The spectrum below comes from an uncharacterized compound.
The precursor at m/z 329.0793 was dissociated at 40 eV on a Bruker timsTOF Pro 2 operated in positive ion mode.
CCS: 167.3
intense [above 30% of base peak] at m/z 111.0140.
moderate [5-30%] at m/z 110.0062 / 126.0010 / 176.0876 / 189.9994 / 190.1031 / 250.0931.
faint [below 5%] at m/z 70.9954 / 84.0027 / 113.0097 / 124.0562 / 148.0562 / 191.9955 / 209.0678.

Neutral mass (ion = [M+H]+): 329.0793 - 1.0073 = 328.0720 Da.
Of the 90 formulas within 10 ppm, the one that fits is C14H17FN2O2S2 (+1.4 ppm, RDBE 7).
Sub-formulas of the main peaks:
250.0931 C13H15FN2S+, loss of CH3O2S
189.9994 C6H8NO2S2+, loss of C8H10FN
111.0140 C5H5NS+, loss of C9H13FNO2S
110.0062 C5H4NS+, loss of C9H14FNO2S
Fragmentation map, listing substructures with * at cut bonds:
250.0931 *Cc1nc(CN(CC)c2cccc(F)c2)cs1
189.9994 *Cc1csc(CS(C)(=O)=O)n1
111.0140 *Cc1csc(C*)n1
110.0062 *Cc1csc(C*)n1
ID: CCN(Cc1csc(CS(C)(=O)=O)n1)c1cccc(F)c1  FORMULA: C14H17FN2O2S2
